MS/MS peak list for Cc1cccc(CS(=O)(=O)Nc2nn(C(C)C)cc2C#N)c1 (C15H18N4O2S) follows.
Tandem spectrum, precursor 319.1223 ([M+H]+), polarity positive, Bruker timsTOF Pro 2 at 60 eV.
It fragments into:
- big peaks (above 30% of base peak): 105.0702 [C8H9+]
- mid-size peaks (5-30%): 77.0391 [C6H5+]; 79.0547 [C6H7+]; 103.0548 [C8H7+]; 121.0513; 94.0404 [C4H4N3+]
